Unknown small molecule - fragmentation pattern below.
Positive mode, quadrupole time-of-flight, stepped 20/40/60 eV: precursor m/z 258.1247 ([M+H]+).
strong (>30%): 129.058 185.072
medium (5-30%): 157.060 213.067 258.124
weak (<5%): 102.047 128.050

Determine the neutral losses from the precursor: C2H7N (dimethylamine or ethylamine) to 213.067. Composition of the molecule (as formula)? C14H15N3O2. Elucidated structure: CCNC(=O)CNC(=O)c1ccnc2ccccc12.
